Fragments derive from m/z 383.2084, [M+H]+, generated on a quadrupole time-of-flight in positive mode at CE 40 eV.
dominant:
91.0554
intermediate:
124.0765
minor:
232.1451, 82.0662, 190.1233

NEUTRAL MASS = 382.2005
CANDIDATE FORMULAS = C21H26N4O3 (+1.7 ppm), C20H31ClN2O3 (-3.1 ppm), C18H30ClF3N2O (+3.3 ppm), C16H27ClN8O (+3.9 ppm); 61 CHNOPSFCl formulas within 10 ppm
FORMULA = C21H26N4O3
FRAGMENTS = 124.0765 C7H10NO+; 91.0554 C7H7+
GROUPS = tertiary amine; benzene ring; morpholine
SMILES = o1nc(C2CN(Cc3ccccc3)C(C)CO2)nc1C(C)c1c(C)noc1C
NAME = 4-benzyl-2-{5-[1-(3,5-dimethyl-1,2-oxazol-4-yl)ethyl]-1,2,4-oxadiazol-3-yl}-5-methylmorpholine
